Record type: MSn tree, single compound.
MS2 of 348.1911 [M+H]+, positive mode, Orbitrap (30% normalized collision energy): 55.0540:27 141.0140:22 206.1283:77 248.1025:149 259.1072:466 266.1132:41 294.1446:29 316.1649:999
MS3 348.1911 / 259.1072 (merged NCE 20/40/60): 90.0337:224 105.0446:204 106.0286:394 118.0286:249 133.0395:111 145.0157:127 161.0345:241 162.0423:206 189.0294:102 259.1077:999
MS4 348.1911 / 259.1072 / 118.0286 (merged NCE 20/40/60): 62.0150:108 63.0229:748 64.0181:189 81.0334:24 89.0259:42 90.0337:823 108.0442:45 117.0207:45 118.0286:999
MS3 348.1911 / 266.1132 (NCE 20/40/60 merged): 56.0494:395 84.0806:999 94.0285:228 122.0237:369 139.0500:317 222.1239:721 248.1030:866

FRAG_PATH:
C18H26N3O4+, minus C4H11NO gives C14H15N2O3+
Write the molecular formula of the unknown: C18H25N3O4. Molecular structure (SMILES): c1(=O)c2ccc(C(=O)NCCCOC)cc2[nH]c(=O)n1CCCCC.
